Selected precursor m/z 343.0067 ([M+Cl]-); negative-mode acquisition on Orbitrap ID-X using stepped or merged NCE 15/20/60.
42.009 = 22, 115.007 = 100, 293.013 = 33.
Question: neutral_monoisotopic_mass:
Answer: 308.0375
Question: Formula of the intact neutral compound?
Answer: C8H8N10S2
Question: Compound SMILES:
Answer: Cn1nnnc1Sc1ccc(Sc2nnnn2C)nn1
